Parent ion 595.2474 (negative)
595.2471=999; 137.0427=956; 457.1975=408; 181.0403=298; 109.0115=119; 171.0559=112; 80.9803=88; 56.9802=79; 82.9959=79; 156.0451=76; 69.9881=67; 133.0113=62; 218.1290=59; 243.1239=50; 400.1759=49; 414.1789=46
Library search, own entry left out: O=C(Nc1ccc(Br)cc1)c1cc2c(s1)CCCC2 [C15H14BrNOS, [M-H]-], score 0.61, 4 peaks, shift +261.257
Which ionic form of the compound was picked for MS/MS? [M-H]-
Candidate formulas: C21H44F3N6O4PS2 (-1.4 ppm), C21H45N2O15P (-1.8 ppm), C22H49N2O10PS2 (-3.3 ppm), C33H36N6O3S (-3.8 ppm); 288 CHNOPSFCl formulas within 5 ppm
From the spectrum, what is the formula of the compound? C33H36N6O3S
Which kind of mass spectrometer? Orbitrap ID-X, MSn scans merged into one pseudo-MS2
Energy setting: merged NCE 20/40/45/60
